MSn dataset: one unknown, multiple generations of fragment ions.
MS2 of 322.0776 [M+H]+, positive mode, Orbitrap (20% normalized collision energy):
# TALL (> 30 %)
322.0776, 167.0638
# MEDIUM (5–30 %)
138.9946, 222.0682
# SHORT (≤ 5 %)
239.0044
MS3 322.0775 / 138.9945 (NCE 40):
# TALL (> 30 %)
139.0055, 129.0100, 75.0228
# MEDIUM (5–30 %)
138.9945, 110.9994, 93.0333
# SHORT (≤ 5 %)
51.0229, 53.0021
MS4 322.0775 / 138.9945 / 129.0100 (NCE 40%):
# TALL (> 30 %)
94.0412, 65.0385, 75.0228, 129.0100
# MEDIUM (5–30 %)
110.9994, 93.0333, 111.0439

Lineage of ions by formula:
C15H17ClN3OS+, minus C8H13N3S gives C7H4ClO+
1. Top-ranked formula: C15H16ClN3OS
2. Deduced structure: Cc1nnc(C2CCCN(C(=O)c3ccc(Cl)cc3)C2)s1
